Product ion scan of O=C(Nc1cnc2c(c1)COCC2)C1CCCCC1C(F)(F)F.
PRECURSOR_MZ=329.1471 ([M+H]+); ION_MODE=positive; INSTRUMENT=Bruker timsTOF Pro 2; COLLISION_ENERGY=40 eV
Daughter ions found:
329.148 ... 100 "C16H20F3N2O2+", 309.141 ... 5 "C16H19F2N2O2+", 299.137 ... 54 "C15H18F3N2O+", 152.071 ... 9, 151.087 ... 32, 131.068 ... 5 "C7H9F2+", 122.061 ... 5, 121.077 ... 13 "C7H9N2+"
Ion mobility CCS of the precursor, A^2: 176.8
